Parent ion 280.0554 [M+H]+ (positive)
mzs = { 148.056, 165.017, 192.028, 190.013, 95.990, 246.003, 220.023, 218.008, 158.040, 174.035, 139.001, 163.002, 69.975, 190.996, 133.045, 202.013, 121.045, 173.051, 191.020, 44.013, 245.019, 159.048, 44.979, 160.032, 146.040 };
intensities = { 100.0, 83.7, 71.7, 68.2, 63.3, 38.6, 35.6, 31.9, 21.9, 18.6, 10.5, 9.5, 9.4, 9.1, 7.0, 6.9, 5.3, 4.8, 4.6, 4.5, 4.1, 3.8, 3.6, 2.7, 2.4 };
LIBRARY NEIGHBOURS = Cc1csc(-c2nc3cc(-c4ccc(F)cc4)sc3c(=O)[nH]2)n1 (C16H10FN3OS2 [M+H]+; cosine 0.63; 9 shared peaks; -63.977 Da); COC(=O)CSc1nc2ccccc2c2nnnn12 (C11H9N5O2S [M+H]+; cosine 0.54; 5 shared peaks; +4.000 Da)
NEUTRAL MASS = 279.0478
FORMULA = C12H10FN3O2S
PRECURSOR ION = C12H11FN3O2S+
NAME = TPCA-1
SMILES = NC(=O)Nc1sc(-c2ccc(F)cc2)cc1C(N)=O
INSTRUMENT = Orbitrap ID-X
COLLISION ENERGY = NCE 60%
